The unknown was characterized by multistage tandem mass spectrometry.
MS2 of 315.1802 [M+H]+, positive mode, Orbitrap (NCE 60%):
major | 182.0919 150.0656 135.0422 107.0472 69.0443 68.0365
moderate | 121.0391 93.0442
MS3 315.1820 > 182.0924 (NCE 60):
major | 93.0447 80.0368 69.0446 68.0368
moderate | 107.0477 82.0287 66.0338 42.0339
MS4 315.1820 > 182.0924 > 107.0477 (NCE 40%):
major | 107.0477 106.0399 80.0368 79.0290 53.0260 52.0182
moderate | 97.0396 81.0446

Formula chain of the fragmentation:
C17H23N4O2+ -(C9H11N)-> C8H12N3O2+ -(C3H7O2)-> C5H5N3+
Formula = C17H22N4O2
Smiles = COCc1nc(OC)cc(N2CC(C)(C)C2c2cccnc2)n1
